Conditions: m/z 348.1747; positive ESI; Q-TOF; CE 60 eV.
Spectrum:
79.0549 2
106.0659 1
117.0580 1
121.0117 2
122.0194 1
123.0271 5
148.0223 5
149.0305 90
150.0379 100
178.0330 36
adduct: [M+H]+
formula: C18H25N3O2S
groups: amide, secondary amine, benzene ring, thiazole
name: N-cyclohexyl-3-{[(3-methyl-2-oxo-2,3-dihydro-1,3-benzothiazol-6-yl)methyl]amino}propanamide
smiles: Cn1c(=O)sc2cc(CNCCC(=O)NC3CCCCC3)ccc21
